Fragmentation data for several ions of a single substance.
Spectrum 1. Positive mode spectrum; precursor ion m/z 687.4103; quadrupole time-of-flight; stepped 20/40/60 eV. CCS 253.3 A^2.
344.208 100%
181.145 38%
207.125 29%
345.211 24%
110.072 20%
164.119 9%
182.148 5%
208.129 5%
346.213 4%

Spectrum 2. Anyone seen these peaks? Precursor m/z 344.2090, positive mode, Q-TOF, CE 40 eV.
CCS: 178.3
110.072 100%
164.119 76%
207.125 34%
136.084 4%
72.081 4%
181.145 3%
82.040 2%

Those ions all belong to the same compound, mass 343.2015 from 687.4103 as [2M+H]+, 343.2017 from 344.2090 as [M+H]+.
Question: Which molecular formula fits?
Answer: C18H25N5O2
Question: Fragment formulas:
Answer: from the [2M+H]+ precursor, 344.208 C18H26N5O2+, 207.125 C10H15N4O+, 181.145 C9H17N4+, 164.119 C9H14N3+, 110.072 C5H8N3+
Question: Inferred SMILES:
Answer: CC(C)C(NC(=O)NCCOc1ccccc1)c1nnc2n1CCC2
